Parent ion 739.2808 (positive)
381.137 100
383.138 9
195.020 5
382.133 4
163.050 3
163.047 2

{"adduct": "[2M+Na]+", "formula": "C18H22N4O2S", "rdbe": "10", "smiles": "CC(Sc1nccn1-c1ccccc1C(C)C)C(=O)N1CCNC1=O", "name": "1-[2-({1-[2-(propan-2-yl)phenyl]-1H-imidazol-2-yl}sulfanyl)propanoyl]imidazolidin-2-one", "instrument": "Bruker timsTOF Pro 2", "collision_energy": "40 eV", "ccs": "270.2"}
